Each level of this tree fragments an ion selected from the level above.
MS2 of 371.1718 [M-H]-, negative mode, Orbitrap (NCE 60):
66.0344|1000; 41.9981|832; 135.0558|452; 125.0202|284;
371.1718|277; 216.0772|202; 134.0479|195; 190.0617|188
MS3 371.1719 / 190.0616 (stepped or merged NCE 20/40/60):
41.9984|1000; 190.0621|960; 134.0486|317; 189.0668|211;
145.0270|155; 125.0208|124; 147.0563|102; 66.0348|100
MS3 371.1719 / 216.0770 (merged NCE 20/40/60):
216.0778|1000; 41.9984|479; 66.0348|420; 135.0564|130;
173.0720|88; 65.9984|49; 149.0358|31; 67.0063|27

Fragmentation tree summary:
C19H23N4O4-, minus C10H15NO2 gives C9H8N3O2-
C19H23N4O4-, minus C8H13NO2 gives C11H10N3O2-
Formula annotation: C19H24N4O4
Inferred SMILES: O=C(c1cc(=O)[nH]c(C2CC2)n1)N1CC2COCC2(C(=O)N2CCCC2)C1
